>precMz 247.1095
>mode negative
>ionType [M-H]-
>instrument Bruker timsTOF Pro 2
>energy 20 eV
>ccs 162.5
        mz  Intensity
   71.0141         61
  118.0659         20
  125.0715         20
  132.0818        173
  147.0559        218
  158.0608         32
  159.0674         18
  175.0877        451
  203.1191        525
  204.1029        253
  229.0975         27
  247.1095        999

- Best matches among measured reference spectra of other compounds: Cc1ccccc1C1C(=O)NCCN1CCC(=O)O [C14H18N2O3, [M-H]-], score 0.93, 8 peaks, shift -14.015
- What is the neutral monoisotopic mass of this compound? 248.1161
- Which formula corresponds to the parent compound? C13H16N2O3
- Which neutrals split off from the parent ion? CHNO (isocyanic acid) to 204.1029; CO2 (carbon dioxide) to 203.1191
- Contained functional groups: carboxylic acid; lactam; tertiary amine; benzene ring; piperazine
- Proposed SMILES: O=C(O)CCN1CCNC(=O)C1c1ccccc1
